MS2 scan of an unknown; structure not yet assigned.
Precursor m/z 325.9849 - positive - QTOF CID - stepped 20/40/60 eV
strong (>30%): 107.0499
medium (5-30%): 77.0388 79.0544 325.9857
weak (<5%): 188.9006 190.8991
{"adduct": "[M+H]+", "formula": "C13H12BrNO2S", "smiles": "c1(Br)cc(C(=O)N(C)Cc2cccc(O)c2)cs1"}
